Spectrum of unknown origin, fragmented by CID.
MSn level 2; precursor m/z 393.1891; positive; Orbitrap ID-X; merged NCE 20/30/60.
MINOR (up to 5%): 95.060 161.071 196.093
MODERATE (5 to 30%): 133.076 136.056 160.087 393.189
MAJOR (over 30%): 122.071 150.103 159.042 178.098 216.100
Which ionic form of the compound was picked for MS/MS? [M+H]+. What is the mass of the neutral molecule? 392.1824. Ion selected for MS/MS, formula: C20H24F3N4O+. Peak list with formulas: 216.100 C11H13F3N+; 178.098 C9H12N3O+; 159.042 C8H6F3+; 150.103 C8H12N3+; 122.071 C6H8N3+. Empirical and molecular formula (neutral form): C20H23F3N4O. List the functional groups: amide, primary amine, benzene ring, pyrazole, trifluoromethyl. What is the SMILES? NCC1CCCn2ncc(C(=O)N(Cc3ccccc3C(F)(F)F)C3CC3)c21.
